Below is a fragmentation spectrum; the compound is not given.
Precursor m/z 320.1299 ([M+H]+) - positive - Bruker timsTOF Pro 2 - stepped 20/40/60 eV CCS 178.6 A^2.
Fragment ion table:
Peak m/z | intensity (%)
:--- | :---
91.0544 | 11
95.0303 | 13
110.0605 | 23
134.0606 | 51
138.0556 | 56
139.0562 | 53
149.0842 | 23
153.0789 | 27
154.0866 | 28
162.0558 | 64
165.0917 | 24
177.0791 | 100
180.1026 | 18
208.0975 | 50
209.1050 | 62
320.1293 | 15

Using [M+H]+, the arithmetic 320.1299 - 1.0073 gives 319.1226 Da for M.
Formula: C17H18FNO4, +2.0 ppm, RDBE 9 (one of 45 candidates at 10 ppm).
Fragment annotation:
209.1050 C11H15NO3+, loss of C6H4FO
154.0866 C8H12NO2+, loss of C9H7FO2
153.0789 C8H11NO2+, loss of C9H8FO2
139.0562 C8H8FO+, loss of C9H11NO3
134.0606 C8H8NO+, loss of C9H11FO3
Identified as N-(3,4-dimethoxyphenyl)-2-(4-fluorophenoxy)propanamide (C17H18FNO4); SMILES: COc1ccc(NC(=O)C(C)Oc2ccc(F)cc2)cc1OC
